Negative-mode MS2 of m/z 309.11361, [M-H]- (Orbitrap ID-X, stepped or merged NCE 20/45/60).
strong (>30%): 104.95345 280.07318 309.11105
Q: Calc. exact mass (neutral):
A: 310.1205
Q: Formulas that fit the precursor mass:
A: C10H20FN4O4P (+0.9 ppm), C19H18O4 (+1.2 ppm), C17H20F2OS (+1.9 ppm), C13H24Cl2N2O2 (-1.9 ppm), C13H19N4O3P (+4.5 ppm); 19 CHNOPSFCl formulas within 5 ppm
Q: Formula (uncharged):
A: C19H18O4
Q: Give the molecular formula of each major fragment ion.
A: 280.07318 C17H12O4-
Q: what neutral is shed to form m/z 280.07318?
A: C2H5
Q: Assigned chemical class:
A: Cycloheptafurans
Q: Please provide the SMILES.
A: CCOc1cc(-c2ccc(O)cc2)cc(=O)c2c(C)oc(C)c12
